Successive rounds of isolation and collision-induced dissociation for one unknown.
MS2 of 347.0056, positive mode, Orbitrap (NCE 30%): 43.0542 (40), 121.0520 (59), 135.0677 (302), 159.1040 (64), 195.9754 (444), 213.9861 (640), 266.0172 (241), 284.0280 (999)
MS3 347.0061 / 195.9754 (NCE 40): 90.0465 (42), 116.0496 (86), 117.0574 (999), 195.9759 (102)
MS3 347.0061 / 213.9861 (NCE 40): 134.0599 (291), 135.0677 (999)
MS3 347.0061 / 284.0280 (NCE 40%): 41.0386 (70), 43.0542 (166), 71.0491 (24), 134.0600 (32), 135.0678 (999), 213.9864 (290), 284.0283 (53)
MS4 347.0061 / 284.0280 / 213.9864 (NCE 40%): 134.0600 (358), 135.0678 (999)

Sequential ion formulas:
C12H16BrN2O3S+, minus C4H9NO3S gives C8H7BrN+
PRECURSOR_TYPE: [M+H]+. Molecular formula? C12H15BrN2O3S. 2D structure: CC(C)C(=O)N1CCc2cc(Br)c(S(N)(=O)=O)cc21.
